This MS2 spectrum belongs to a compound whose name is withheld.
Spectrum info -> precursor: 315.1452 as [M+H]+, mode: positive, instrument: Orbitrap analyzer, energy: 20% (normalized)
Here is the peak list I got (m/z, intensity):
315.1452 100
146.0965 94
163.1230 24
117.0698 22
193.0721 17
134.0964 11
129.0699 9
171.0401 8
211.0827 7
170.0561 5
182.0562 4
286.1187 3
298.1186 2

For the [M+H]+ case the neutral comes to 315.1452 - 1.0073 = 314.1379 Da.
Considering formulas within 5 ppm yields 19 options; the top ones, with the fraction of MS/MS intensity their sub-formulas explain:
C16H18N4O3 +0.1 ppm, 96%
C14H20F2N4S +0.8 ppm, 88%
C8H20ClFN8O2 -0.8 ppm, 88%
C11H19ClN8O +2.8 ppm, 86%
C13H19FN4O4 -3.5 ppm, 97%
Result: C16H18N4O3 (+0.1 ppm, RDBE 10). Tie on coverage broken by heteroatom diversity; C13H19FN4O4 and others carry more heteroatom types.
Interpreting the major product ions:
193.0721 C8H9N4O2+, loss of C8H10O
163.1230 C10H15N2+, loss of C6H4N2O3
146.0965 C10H12N+, loss of C6H7N3O3
134.0964 C9H12N+, loss of C7H7N3O3
117.0698 C9H9+, loss of C7H10N4O3
Annotated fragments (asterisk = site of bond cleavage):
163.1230 *N1CC(N)C(c2ccccc2)C1
The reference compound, Cn1c(=O)[nH]cc(C(=O)N2CC(N)C(c3ccccc3)C2)c1=O, has the formula C16H18N4O3.
